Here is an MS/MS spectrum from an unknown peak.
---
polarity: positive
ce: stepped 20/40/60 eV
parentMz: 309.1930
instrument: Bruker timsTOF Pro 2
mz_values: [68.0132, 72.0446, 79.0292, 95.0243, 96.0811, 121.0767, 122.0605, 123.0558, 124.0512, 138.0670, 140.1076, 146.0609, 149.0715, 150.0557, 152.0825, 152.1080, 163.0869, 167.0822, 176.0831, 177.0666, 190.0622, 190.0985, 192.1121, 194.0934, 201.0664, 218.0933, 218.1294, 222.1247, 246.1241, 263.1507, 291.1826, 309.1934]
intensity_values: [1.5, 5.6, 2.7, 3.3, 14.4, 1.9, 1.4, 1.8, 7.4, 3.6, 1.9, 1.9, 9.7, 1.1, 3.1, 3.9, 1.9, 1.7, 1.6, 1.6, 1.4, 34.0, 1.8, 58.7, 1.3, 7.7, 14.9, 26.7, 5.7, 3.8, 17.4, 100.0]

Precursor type [M+H]+; M(neutral) = 309.1930 - 1.0073 = 308.1857 Da.
Even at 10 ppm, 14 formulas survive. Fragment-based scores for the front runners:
C13H29N2O4P -2.5 ppm, 85%
C15H24N4O3 +2.9 ppm, 93%
C14H29ClN2O3 -3.1 ppm, 72%
C10H25ClN8O +5.6 ppm, 60%
Fragment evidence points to C15H24N4O3; deviation +2.9 ppm, 6 rings plus double bonds.
Candidate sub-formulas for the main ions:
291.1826 C15H23N4O2+, loss of water (H2O)
222.1247 C11H16N3O2+, loss of C4H9NO
218.1294 C12H16N3O+, loss of C3H9NO2
194.0934 C9H12N3O2+, loss of C6H13NO
190.0985 C10H12N3O+, loss of C5H13NO2
Cleaved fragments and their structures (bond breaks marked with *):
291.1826 *C1(CC(=O)N(C)C)CCCN(c2cc(OCC)ncn2)C1
222.1247 *C1(O)CCCN(c2cc(OCC)ncn2)C1
218.1294 *CC1(*)CCCN(c2cc(OCC)ncn2)C1
194.0934 *Oc1cc(N2CCCC(*)(O)C2)ncn1
ID: CCOc1cc(N2CCCC(O)(CC(=O)N(C)C)C2)ncn1  FORMULA: C15H24N4O3
